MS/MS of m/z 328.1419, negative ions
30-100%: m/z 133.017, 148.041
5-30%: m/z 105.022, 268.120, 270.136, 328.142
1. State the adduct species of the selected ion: [M-H]-
2. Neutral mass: 329.1488
3. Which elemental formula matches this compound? C16H19N5O3
4. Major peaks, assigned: 270.136 C14H16N5O-; 268.120 C14H14N5O-; 148.041 C8H6NO2-; 133.017 C5HN4O-; 105.022 C4HN4-
5. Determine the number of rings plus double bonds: 10
6. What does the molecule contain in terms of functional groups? amide, methoxy, nitrile, benzene ring
7. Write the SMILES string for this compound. COc1cc(C#N)ccc1OCC(=O)Nc1nc(C(C)C)nn1C
8. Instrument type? Bruker timsTOF Pro 2
9. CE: stepped 20/40/60 eV
10. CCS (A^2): 254.1
